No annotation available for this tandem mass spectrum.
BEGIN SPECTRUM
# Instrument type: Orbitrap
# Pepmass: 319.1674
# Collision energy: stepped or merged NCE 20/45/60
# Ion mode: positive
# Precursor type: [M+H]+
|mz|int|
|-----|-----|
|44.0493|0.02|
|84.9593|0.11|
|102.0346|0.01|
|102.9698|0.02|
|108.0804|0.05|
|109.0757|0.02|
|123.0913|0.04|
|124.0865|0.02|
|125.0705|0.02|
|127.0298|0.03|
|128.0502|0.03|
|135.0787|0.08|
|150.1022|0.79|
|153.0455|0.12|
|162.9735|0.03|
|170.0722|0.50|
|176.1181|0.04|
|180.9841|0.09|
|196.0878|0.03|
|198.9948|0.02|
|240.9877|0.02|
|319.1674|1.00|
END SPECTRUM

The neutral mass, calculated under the [M+H]+ assumption, is 319.1674 - 1.0073 = 318.1601 Da.
At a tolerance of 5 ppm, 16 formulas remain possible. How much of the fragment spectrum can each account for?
C15H19FN6O -1.0 ppm, 86%
C7H21ClF2N10 -1.9 ppm, 70%
C18H18N6 +2.6 ppm, 52%
C12H20F2N6O2 -4.6 ppm, 86%
C10H22N8O2S +4.7 ppm, 51%
Explained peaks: C15H19FN6O ties C12H20F2N6O2. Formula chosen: C15H19FN6O (-1.0 ppm, RDBE 9).
The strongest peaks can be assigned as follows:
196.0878 C9H11FN3O+, loss of C6H9N3
176.1181 C10H14N3+, loss of C5H6FN3O
170.0722 C7H9FN3O+, loss of C8H11N3
153.0455 C7H6FN2O+, loss of C8H14N4
150.1022 C8H12N3+, loss of C7H8FN3O
127.0298 C5H4FN2O+, loss of C10H16N4
Likely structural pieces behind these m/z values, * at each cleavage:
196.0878 *CCN(CC*)c1nc(C)c(F)c(=O)[nH]1
176.1181 *CCN(CC*)c1ncc(CC)cn1
127.0298 *c1nc(C)c(F)c(=O)[nH]1
It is 2-[4-(5-ethylpyrimidin-2-yl)piperazin-1-yl]-5-fluoro-6-methyl-3,4-dihydropyrimidin-4-one, C15H19FN6O; SMILES string CCc1cnc(N2CCN(c3nc(C)c(F)c(=O)[nH]3)CC2)nc1.
